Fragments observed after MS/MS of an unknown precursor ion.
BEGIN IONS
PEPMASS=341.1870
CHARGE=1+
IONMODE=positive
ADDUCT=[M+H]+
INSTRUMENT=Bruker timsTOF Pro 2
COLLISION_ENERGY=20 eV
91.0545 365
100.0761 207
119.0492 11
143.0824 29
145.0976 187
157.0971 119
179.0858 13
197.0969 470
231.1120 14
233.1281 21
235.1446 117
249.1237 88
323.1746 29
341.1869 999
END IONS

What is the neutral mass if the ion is [M+H]+? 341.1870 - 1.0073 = 340.1797 Da.
Formula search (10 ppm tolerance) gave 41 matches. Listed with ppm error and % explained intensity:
C11H26FN6O3P +2.7 ppm, 76%
C20H24N2O3 +3.0 ppm, 97%
C11H29N6O2PS -3.8 ppm, 76%
C10H22F2N8O3 +4.2 ppm, 77%
C13H21FN8O2 +7.6 ppm, 100%
Equal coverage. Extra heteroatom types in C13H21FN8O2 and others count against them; C20H24N2O3 stands (+3.0 ppm, RDBE 10).
Main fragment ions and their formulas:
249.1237 C13H17N2O3+, loss of toluene (C7H8)
235.1446 C13H19N2O2+, loss of C7H6O
197.0969 C14H13O+, loss of C6H12N2O2
157.0971 C7H13N2O2+, loss of C13H12O
145.0976 C6H13N2O2+, loss of C14H12O
100.0761 C5H10NO+, loss of C15H15NO2; methylene-morpholinium
91.0545 C7H7+, loss of C13H18N2O3; benzyl/tropylium
Annotated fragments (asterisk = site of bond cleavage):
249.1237 *Oc1ccccc1CNC(=O)C1CN(C)CCO1
235.1446 *c1ccccc1CNC(=O)C1CN(C)CCO1
197.0969 *Cc1ccccc1OCc1ccccc1
157.0971 *CNC(=O)C1CN(C)CCO1
Correct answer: c1ccccc1COc1ccccc1CNC(=O)C1CN(C)CCO1 with formula C20H24N2O3
